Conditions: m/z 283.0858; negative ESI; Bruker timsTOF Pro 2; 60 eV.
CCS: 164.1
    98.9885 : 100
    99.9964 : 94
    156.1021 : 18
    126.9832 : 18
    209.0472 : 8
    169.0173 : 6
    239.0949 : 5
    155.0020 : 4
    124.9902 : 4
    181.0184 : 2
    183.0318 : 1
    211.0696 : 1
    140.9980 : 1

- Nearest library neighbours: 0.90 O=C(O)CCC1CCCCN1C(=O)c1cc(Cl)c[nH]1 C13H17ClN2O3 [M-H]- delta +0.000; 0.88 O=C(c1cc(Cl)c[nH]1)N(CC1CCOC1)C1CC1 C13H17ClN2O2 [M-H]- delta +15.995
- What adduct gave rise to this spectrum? [M-H]-
- Which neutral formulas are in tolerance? C13H17ClN2O3 (+1.1 ppm), C11H16N4O3S (-4.3 ppm), C11H21FO3S2 (+5.1 ppm), C12H22Cl2O3 (-5.4 ppm), C11H13F5N2O (-6.1 ppm); 30 CHNOPSFCl formulas within 10 ppm
- Elemental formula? C13H17ClN2O3
- SMILES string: c1c(Cl)c[nH]c1C(=O)N1CCCC(CCC(=O)O)C1
